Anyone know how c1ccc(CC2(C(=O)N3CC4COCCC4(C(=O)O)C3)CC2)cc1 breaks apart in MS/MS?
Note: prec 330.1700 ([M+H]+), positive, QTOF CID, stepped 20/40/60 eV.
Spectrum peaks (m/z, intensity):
strong (>30%): 91.055 [C7H7+] 131.086 [C10H11+] 159.081 [C11H11O+] 330.171 [C19H24NO4+]
medium (5-30%): 79.055 [C6H7+] 81.071 [C6H9+] 103.055 [C8H7+] 115.055 [C9H7+] 116.062 [C9H8+] 117.070 [C9H9+] 126.092 [C7H12NO+] 129.070 [C10H9+] 198.077 [C9H12NO4+]
weak (<5%): 77.039 [C6H5+] 139.039 [C7H7O3+] 170.082 [C8H12NO3+]
